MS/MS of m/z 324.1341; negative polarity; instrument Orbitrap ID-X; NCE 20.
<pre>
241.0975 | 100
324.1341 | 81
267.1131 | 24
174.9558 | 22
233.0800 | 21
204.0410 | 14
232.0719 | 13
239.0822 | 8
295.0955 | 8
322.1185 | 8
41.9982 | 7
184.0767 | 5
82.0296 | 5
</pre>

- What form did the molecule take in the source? [M-H]-
- Which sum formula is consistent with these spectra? C18H19N3O3
- Assigned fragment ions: 267.1131 C16H15N2O2-, 241.0975 C14H13N2O2-, 233.0800 C11H11N3O3-
- SMILES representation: CNC(=O)c1cc(C(=O)NC2CC2)cn(Cc2ccccc2)c1=O
